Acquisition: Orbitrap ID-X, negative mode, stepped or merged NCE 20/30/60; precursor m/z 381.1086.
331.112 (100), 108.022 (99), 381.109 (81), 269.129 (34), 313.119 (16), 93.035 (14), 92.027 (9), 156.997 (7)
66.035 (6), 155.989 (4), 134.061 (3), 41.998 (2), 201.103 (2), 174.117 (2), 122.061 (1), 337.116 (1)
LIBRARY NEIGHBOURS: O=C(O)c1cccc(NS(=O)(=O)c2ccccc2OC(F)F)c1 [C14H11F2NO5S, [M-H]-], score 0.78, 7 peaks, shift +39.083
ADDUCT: [M-H]-
FORMULA: C18H20F2N2O3S
PRECURSOR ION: C18H19F2N2O3S-
SMILES: CCCN1Cc2cccc(NS(=O)(=O)c3ccccc3OC(F)F)c2C1
